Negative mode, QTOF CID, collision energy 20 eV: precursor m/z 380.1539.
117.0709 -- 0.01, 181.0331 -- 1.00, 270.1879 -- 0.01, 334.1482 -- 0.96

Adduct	[M+HCOO]-
Formula	C18H25NO3S
Groups	amide, sulfone, benzene ring
Smiles	C1CC(C(=O)NC2C(C)CCCC2C)c2ccccc2S1(=O)=O
